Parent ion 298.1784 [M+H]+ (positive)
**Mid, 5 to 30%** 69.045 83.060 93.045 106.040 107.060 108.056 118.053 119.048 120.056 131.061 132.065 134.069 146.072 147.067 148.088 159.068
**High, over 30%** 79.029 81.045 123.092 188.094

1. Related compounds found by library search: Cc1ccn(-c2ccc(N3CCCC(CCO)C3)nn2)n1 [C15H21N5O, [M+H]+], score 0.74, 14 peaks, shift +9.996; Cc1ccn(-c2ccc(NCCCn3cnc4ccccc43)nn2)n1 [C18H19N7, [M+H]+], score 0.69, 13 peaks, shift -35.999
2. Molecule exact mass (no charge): 297.1702
3. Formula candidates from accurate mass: C17H22F3N (+2.3 ppm), C15H19N7 (+3.1 ppm), C19H23NO2 (-5.9 ppm), C16H24FNO3 (-9.8 ppm); 21 CHNOPSFCl formulas within 10 ppm
4. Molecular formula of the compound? C15H19N7
5. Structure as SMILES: Cc1ccn(-c2ccc(NCC(C)Cn3cccn3)nn2)n1
6. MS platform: Bruker timsTOF Pro 2
7. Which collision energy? 60 eV
8. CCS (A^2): 171.1
